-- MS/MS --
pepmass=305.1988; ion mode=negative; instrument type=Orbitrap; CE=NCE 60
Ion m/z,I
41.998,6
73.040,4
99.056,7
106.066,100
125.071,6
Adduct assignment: [M-H]-. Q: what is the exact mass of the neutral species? 306.2056. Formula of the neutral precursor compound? C16H26N4O2. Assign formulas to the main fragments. 125.071 C6H9N2O-; 106.066 C7H8N-; 99.056 C4H7N2O-; 73.040 C2H5N2O-; 41.998 CNO-. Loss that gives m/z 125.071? C10H16N2O. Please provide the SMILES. C(CN(C)c1ccccc1)NC(=O)CNC(=O)C(N)C(C)C.
